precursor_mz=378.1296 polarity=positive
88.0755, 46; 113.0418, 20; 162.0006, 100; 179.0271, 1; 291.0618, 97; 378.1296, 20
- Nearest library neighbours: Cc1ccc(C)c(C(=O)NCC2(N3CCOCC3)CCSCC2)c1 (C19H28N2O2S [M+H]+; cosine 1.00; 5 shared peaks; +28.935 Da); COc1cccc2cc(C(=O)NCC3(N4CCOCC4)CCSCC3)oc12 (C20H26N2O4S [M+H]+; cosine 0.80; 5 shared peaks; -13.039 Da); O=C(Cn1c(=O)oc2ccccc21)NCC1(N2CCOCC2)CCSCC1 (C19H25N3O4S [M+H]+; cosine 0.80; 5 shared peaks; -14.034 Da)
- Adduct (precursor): [M+H]+
- Neutral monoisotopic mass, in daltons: 377.1232
- Formula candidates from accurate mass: C23H17F2NO2 (-1.1 ppm), C18H23N3O2S2 (-2.2 ppm), C16H14F3N7O (+3.0 ppm); 56 CHNOPSFCl formulas within 5 ppm
- Best-fit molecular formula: C18H23N3O2S2
- Composition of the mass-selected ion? C18H24N3O2S2+
- Fragment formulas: 291.0618 C14H15N2OS2+; 162.0006 C8H4NOS+; 113.0418 C6H9S+; 88.0755 C4H10NO+
- Total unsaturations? 9
- Proposed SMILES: O1CCN(C2(CNC(=O)c3ccc4ncsc4c3)CCSCC2)CC1
- MS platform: Orbitrap ID-X
- CE: NCE 30%
